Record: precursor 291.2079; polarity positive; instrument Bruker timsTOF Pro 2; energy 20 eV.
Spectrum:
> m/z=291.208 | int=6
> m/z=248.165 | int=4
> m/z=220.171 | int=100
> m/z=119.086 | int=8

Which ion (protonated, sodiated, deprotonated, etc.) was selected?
[M+H]+
Monoisotopic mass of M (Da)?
290.1994
Which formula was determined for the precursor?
C17H27N2O2+
What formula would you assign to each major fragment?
248.165 C15H22NO2+; 220.171 C14H22NO+; 119.086 C9H11+
What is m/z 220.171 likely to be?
C14H22NO+
Neutral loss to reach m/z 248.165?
C2H5N
What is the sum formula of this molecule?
C17H26N2O2
Note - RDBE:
6
functional_groups:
amide; primary amine; benzene ring
What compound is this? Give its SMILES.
Cc1ccc(CCN(CC2CCCO2)C(=O)C(C)N)cc1
Exam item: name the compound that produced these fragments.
(2R)-2-amino-N-[2-(4-methylphenyl)ethyl]-N-[(oxolan-2-yl)methyl]propanamide
